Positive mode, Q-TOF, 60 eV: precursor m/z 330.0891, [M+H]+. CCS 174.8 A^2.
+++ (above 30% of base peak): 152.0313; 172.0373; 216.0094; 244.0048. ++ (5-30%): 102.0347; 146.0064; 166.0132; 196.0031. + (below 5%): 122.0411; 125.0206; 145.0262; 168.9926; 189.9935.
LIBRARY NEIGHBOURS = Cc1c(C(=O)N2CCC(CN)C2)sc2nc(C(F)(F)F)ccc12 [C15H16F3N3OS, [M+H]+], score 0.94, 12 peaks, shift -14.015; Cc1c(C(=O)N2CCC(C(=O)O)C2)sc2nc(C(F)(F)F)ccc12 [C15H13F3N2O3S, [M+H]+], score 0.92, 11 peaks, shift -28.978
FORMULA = C14H14F3N3OS
FRAGMENTS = 244.0048 C10H5F3NOS+; 216.0094 C9H5F3NS+; 196.0031 C9H4F2NS+
SMILES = Cc1c(C(=O)N2CCC(N)C2)sc2nc(C(F)(F)F)ccc12
